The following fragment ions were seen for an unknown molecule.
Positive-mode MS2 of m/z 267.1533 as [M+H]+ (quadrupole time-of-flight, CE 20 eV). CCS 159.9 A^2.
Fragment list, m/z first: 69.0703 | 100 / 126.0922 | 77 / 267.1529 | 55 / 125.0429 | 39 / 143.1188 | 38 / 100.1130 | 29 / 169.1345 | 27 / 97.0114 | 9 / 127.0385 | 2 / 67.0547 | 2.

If [M+H]+ is correct, the neutral compound is 267.1533 - 1.0073 = 266.1460 Da.
Within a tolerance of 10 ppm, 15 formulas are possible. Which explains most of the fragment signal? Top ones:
C11H23FN2O2S -1.5 ppm, 84%
C14H22N2OS +2.8 ppm, 99%
C11H20F2N2O3 +6.9 ppm, 84%
C7H19FN8S +8.6 ppm, 55%
Fragment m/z 125.0429 (C7H9S+) is derivable from C14H22N2OS only; C11H20F2N2O3 lacks the atoms for it.
The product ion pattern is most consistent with C14H22N2OS (mass error +2.8 ppm, RDBE 5).
Interpretation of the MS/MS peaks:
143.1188 C7H15N2O+, loss of C7H8S
126.0922 C7H12NO+, loss of C7H11NS
125.0429 C7H9S+, loss of C7H14N2O
100.1130 C6H14N+, loss of C8H9NOS
69.0703 C5H9+, loss of C9H14N2OS
These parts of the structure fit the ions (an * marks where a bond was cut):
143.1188 *NC(=O)N(C)CC1CCC1
126.0922 *C(=O)N(C)CC1CCC1
125.0429 *C(C)Cc1ccsc1
100.1130 *N(C)CC1CCC1
The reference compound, C(C1CCC1)N(C)C(=O)NC(C)Cc1ccsc1, has the formula C14H22N2OS.
